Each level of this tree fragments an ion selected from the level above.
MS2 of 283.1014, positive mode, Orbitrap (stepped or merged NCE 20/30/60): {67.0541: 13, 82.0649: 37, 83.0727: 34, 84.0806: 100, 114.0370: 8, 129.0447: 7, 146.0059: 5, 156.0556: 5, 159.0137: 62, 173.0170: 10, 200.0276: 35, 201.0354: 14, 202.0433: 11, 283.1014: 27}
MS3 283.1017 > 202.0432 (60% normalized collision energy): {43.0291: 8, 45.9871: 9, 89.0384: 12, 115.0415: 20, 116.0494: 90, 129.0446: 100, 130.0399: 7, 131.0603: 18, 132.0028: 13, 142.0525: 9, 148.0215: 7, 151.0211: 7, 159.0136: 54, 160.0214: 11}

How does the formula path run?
C15H15N4S+ -(C5H7N)-> C10H8N3S+
1. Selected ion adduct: [M+H]+
2. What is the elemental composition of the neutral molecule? C15H14N4S
3. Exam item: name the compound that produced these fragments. Remodelin
4. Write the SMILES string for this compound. N#Cc1ccc(-c2csc(NN=C3CCCC3)n2)cc1
